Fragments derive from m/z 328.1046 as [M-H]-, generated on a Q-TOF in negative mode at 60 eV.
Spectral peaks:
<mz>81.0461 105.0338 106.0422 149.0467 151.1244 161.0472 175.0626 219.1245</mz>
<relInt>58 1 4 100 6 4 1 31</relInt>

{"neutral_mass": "329.1122", "candidate_formulas": "C15H23NO3S2 (-0.2 ppm), C13H17F2N5OS (-0.9 ppm), C15H21ClFN3S (-3.0 ppm), C13H20FN5S2 (-7.7 ppm); 53 CHNOPSFCl formulas within 10 ppm", "formula": "C13H17F2N5OS", "smiles": "CCC(CC)n1nc(C(=O)Nc2nnc(C(F)F)s2)cc1C"}
